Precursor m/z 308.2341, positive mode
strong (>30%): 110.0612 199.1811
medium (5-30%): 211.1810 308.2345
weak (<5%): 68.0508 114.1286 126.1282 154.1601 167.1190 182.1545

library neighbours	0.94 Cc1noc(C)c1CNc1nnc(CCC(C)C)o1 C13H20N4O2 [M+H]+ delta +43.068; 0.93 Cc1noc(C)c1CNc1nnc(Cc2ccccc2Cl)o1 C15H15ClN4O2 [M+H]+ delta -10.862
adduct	[M+H]+
formula	C17H29N3O2
fragments	211.1810 C12H23N2O+; 199.1811 C11H23N2O+; 110.0612 C6H8NO+
groups	amide; secondary amine
smiles	Cc1noc(C)c1CNC(C)(C)C(=O)NCC1CCCCC1
instrument	Bruker timsTOF Pro 2
collision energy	20 eV
ccs	186.0
